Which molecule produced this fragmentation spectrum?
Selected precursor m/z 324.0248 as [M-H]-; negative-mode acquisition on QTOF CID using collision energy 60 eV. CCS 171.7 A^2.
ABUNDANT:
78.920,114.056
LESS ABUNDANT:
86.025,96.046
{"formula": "C14H16BrNO3", "groups": "carboxylic acid, amide, benzene ring, aryl bromide", "name": "1-[3-(2-bromophenyl)propanamido]cyclobutane-1-carboxylic acid", "smiles": "C1CC(NC(=O)CCc2ccccc2Br)(C(=O)O)C1"}
